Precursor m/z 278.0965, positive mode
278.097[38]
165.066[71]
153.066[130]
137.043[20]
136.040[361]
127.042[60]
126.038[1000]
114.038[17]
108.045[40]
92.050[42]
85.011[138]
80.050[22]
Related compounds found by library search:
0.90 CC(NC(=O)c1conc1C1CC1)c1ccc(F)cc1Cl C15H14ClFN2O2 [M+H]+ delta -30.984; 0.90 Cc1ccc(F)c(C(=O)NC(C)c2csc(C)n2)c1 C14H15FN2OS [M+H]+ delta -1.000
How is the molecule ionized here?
[M+H]+
What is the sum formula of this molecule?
C13H15N3O2S
Precursor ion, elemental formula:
C13H16N3O2S+
Annotated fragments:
165.066 C8H9N2O2+, 153.066 C7H9N2O2+, 136.040 C7H6NO2+, 126.038 C6H8NS+, 108.045 C6H6NO+, 92.050 C6H6N+
Can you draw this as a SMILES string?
Cc1nc(C)c(CNC(=O)c2cncc(C)c2O)s1
Instrument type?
Bruker timsTOF Pro 2
Collision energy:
20/40/60 eV combined
CCS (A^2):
168.2
